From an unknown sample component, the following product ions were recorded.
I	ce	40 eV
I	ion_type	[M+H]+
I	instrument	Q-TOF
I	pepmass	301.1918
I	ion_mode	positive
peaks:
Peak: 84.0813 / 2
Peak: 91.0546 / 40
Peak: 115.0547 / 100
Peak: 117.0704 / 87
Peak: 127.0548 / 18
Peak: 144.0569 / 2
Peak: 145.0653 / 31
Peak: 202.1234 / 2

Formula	C18H24N2O2
Smiles	c1ccc(OCC#C)c(CN(C)C(C)C(=O)N2CCCC2)c1
